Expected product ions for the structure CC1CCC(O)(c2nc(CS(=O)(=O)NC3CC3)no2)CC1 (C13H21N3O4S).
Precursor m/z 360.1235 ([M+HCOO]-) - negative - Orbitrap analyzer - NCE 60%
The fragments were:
41.0140 13
41.9981 89
44.9977 35
63.9619 100
102.9728 27
103.9807 22
110.0355 9
180.1023 11
